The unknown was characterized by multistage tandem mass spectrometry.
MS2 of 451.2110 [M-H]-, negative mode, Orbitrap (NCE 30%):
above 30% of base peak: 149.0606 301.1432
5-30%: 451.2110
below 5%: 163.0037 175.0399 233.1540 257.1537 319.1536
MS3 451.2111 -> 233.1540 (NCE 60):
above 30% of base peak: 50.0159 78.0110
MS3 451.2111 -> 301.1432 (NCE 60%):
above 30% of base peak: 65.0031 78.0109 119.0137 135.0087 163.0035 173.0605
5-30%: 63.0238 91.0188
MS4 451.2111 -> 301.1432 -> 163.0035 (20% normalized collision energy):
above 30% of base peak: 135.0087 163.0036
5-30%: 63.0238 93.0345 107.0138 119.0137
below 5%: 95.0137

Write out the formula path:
C27H31O6- -(C12H10O4)-> C15H21O2-
C27H31O6- -(C9H10O2)-> C18H21O4- -(C10H18)-> C8H3O4-
Formula	C27H32O6
Np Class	Shikimates and Phenylpropanoids; Flavonoids; Flavanones
Name	(2S)-2'-methoxykurarinone
Smiles	C=C(C)C(CC=C(C)C)Cc1c(O)cc(OC)c2c1OC(c1ccc(O)cc1OC)CC2=O
